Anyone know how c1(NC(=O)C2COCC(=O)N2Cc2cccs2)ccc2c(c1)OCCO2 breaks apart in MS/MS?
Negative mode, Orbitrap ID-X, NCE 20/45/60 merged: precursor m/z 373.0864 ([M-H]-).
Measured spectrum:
strong (>30%): 373.0864 82.9956 149.0112
medium (5-30%): 138.0379 345.0554 122.0243 121.0162
weak (<5%): 150.0193 150.0564 66.0347 204.0672 41.9982 68.9977 94.0292
